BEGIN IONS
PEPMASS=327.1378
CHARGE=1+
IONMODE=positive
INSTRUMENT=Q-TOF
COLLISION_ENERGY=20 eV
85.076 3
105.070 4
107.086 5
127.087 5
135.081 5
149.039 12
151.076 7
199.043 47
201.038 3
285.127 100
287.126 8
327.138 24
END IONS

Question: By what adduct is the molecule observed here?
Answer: [M+H]+
Question: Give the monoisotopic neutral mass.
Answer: 326.1300
Question: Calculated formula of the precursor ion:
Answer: C15H23N2O4S+
Question: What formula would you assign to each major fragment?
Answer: 285.127 C13H21N2O3S+, 199.043 C9H11O3S+, 135.081 C9H11O+, 127.087 C6H11N2O+, 107.086 C8H11+
Question: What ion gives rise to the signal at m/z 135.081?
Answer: C9H11O+
Question: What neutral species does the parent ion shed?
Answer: C2H2O (ketene) to 285.127
Question: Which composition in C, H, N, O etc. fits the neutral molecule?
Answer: C15H22N2O4S
Question: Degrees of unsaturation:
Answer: 6
Question: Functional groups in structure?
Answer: amide; methoxy; sulfonamide; benzene ring; piperazine
Question: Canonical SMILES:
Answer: COc1cc(C)c(C)cc1S(=O)(=O)N1CCN(C(C)=O)CC1
